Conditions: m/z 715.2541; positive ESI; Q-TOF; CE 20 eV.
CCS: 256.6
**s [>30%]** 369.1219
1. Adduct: [2M+Na]+
2. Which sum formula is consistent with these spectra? C21H18N2O3
3. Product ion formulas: 369.1219 C21H18N2NaO3+
4. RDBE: 14
